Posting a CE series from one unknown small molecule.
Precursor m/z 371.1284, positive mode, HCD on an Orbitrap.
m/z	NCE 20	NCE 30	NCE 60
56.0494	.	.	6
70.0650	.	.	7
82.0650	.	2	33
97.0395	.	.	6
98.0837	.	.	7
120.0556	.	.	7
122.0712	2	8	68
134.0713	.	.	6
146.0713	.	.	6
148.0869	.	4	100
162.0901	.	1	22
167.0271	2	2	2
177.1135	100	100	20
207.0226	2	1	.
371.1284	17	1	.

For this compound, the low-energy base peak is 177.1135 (C9H13N4+) and the high-energy base peak is 148.0869 (C8H10N3+).
{"adduct": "[M+H]+", "formula": "C17H18N6O2S", "smiles": "s1cc(-c2ccco2)nc1NC(=O)CN1CCN(c2cnccn2)CC1"}
